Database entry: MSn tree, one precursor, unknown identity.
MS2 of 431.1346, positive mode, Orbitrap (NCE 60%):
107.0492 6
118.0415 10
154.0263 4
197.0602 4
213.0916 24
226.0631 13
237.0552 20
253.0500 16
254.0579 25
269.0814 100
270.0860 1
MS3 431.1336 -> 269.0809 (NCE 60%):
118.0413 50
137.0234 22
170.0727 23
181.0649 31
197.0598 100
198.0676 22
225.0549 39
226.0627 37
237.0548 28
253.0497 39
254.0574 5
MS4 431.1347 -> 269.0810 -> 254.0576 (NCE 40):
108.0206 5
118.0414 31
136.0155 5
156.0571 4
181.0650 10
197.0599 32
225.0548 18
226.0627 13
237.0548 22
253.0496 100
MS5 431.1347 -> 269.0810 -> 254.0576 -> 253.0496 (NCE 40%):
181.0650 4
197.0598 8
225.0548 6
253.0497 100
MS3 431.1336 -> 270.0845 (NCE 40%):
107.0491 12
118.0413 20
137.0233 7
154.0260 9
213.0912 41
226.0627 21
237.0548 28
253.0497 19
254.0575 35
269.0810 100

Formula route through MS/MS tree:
C22H23O9+ -(C6H10O5)-> C16H13O4+ -(CH3)-> C15H10O4+ -(H)-> C15H9O4+
Give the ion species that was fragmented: [M+H]+. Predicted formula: C22H22O9. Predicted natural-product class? Shikimates and Phenylpropanoids / Isoflavonoids / Isoflavones. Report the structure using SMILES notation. COc1ccc(-c2coc3cc(OC4OC(CO)C(O)C(O)C4O)ccc3c2=O)cc1. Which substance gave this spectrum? Ononin.
